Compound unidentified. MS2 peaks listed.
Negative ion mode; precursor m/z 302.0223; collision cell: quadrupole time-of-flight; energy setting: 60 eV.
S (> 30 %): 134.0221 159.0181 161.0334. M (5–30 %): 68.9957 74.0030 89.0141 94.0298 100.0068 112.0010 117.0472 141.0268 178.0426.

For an [M-H]- ion, the uncharged species has mass 302.0223 + 1.0073 = 303.0296 Da.
59 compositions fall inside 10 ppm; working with C11H8F3N3O2S (+2.1 ppm; RDBE 8).
Fragment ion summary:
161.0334 C6H4F3N2-, loss of C5H3NO2S
159.0181 C6H2F3N2-, loss of C5H5NO2S
141.0268 C6H3F2N2-, loss of C5H4FNO2S
89.0141 C5HN2-, loss of C6H6F3NO2S
74.0030 C5N-, loss of C6H7F3N2O2S
68.9957 CF3-, loss of C10H7N3O2S
Likely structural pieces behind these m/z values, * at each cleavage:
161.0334 *Nc1cc(C(F)(F)F)ccn1
159.0181 *Nc1cc(C(F)(F)F)ccn1
89.0141 *Nc1cc(*)ccn1
74.0030 *c1ccnc(*)c1
Output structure O=S(=O)(Nc1cc(C(F)(F)F)ccn1)c1cccnc1, formula C11H8F3N3O2S.
